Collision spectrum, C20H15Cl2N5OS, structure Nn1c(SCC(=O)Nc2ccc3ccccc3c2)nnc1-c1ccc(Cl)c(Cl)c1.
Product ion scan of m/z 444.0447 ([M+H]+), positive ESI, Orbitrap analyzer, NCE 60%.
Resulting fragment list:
MZ = 129.0697, 141.0696, 156.0805, 167.0730, 170.9762, 171.9715, 172.9554, 182.0599, 198.9823, 260.9766, 272.9767, 300.9719
Intensity = 221, 224, 288, 124, 206, 1000, 304, 141, 988, 123, 139, 98
